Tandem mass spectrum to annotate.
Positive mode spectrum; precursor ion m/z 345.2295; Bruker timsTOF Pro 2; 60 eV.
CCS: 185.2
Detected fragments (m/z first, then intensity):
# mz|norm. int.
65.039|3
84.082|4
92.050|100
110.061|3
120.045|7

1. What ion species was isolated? [M+H]+
2. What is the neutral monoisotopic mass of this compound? 344.2212
3. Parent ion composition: C19H29N4O2+
4. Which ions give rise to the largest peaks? 120.045 C7H6NO+, 92.050 C6H6N+, 84.082 C5H10N+
5. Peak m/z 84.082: C5H10N+
6. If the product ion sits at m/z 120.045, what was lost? C12H23N3O
7. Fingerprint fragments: 84.082 = tetrahydropyridinium (piperidine type)
8. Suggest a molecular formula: C19H28N4O2
9. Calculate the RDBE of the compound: 8
10. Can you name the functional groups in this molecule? amide; urea; pyridine; piperidine
11. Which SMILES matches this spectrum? c1(C(=O)N2CCC(NC(=O)NC3CCCCC3)CC2)cccc(C)n1
